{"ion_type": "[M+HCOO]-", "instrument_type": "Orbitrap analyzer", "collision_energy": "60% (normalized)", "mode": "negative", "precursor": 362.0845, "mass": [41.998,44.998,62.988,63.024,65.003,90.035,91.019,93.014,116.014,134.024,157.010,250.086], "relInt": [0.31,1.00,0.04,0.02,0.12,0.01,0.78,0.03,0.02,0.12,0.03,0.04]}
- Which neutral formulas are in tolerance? C17H13F2NO3 (-0.2 ppm), C15H15F4NS (+0.5 ppm), C9H17F2N3O5S (+1.9 ppm); 31 CHNOPSFCl formulas within 5 ppm
- Formula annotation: C17H13F2NO3
- Ion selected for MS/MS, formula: C18H14F2NO5-
- What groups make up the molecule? amide; benzene ring
- Structure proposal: O=C(NC1Cc2ccccc2C1)c1ccc2c(c1)OC(F)(F)O2
